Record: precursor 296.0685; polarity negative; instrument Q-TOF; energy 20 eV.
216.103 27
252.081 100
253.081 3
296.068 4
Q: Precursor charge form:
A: [M-H]-
Q: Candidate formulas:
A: C14H16ClNO4 (-3.4 ppm), C13H8FN7O (-5.6 ppm), C9H12N7O3P (+6.2 ppm); 43 CHNOPSFCl formulas within 10 ppm
Q: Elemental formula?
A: C14H16ClNO4
Q: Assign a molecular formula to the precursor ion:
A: C14H15ClNO4-
Q: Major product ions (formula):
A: 252.081 C13H15ClNO2-, 216.103 C13H14NO2-
Q: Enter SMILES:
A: COC1(CC(=O)Nc2ccc(Cl)c(C(=O)O)c2)CCC1
Q: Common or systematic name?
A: 2-chloro-5-[2-(1-methoxycyclobutyl)acetamido]benzoic acid
